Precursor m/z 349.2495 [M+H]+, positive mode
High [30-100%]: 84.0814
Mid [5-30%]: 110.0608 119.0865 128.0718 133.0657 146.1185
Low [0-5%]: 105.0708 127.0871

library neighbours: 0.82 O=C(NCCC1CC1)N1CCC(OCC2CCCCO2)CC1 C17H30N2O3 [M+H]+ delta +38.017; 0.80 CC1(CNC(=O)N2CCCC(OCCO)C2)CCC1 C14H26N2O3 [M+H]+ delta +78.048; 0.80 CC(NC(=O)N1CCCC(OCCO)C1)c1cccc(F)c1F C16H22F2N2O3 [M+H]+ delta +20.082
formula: C20H32N2O3
precursor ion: C20H33N2O3+
fragments: 146.1185 C7H16NO2+; 128.0718 C6H10NO2+; 127.0871 C6H11N2O+; 110.0608 C6H8NO+; 84.0814 C5H10N+
diagnostic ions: 84.0814 = tetrahydropyridinium (piperidine type)
smiles: OCCOC1CCN(C(=O)NCC(C)(C)c2ccc(C)cc2C)CC1
instrument: Bruker timsTOF Pro 2
collision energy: 40 eV
ccs: 183.7
